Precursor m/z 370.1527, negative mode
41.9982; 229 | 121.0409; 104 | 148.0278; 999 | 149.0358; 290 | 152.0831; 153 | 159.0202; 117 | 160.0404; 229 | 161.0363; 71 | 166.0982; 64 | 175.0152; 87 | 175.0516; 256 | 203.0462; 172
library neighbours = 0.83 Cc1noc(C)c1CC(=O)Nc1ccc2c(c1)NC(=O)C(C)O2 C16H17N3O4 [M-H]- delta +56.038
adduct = [M-H]-
neutral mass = 371.1594
candidate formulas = C15H30FNO4S2 (-0.1 ppm), C15H22FN5O5 (-1.4 ppm), C18H21N5O4 (+1.7 ppm), C15H28ClF2N3OS (-2.7 ppm); 31 CHNOPSFCl formulas within 5 ppm
formula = C18H21N5O4
precursor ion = C18H20N5O4-
fragments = 203.0462 C10H7N2O3-, 175.0516 C9H7N2O2-, 160.0404 C9H6NO2-, 159.0202 C8H3N2O2-, 152.0831 C7H10N3O-, 149.0358 C7H5N2O2-, 148.0278 C7H4N2O2-, 41.9982 CNO-
groups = lactam, urea, benzene ring, piperidine
smiles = Cc1noc(C2CCN(C(=O)Nc3ccc4c(c3)NC(=O)C(C)O4)CC2)n1
instrument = Orbitrap ID-X
collision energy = 60% (normalized)
